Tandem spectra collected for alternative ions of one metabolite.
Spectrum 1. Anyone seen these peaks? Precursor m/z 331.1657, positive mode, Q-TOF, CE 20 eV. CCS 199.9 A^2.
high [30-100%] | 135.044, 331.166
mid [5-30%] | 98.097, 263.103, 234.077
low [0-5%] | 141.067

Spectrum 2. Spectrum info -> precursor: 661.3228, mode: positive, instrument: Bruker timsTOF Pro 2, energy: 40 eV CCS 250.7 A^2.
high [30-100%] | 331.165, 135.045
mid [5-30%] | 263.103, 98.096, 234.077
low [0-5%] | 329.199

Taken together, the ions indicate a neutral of 330.1584 from 331.1657 as [M+H]+, 330.1578 from 661.3228 as [2M+H]+.
1. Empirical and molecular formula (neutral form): C18H22N2O4
2. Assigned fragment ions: from the [M+H]+ precursor, 263.103 C13H15N2O4+; 234.077 C12H12NO4+; 141.067 C6H9N2O2+; 135.044 C8H7O2+; 98.097 C6H12N+
3. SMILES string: c1ccc(CNC(=O)C2CC(=O)N(C3CCCC3)C2)c2c1OCO2
